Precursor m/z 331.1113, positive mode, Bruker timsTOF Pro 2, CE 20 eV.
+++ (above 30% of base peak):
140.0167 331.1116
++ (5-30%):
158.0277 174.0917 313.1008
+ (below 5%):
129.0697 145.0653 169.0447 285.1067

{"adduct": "[M+H]+", "neutral_losses": "H2O (water) to 313.1008", "formula": "C17H18N2O3S", "smiles": "Cc1nc(C(=O)N2CC(C(=O)O)C(c3ccccc3)C2)c(C)s1"}
